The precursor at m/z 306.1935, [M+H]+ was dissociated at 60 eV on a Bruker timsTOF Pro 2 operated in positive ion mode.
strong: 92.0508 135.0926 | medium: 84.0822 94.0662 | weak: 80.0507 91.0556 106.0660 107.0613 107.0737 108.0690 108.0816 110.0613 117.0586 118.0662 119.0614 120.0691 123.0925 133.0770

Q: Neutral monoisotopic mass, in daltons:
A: 305.1852
Q: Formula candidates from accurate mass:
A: C14H28ClN3O2 (-2.6 ppm), C15H23N5O2 (+3.4 ppm), C10H24ClN9 (+6.2 ppm), C10H21F2N9 (-8.4 ppm), C20H23N3 (-9.7 ppm); 12 CHNOPSFCl formulas within 10 ppm
Q: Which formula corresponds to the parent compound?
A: C15H23N5O2
Q: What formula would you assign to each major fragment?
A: 135.0926 C8H11N2+, 119.0614 C7H7N2+, 94.0662 C6H8N+, 92.0508 C6H6N+, 84.0822 C5H10N+
Q: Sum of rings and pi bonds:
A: 7
Q: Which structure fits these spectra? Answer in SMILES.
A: CN(C)c1ncccc1CNC(=O)NC1CCCCNC1=O
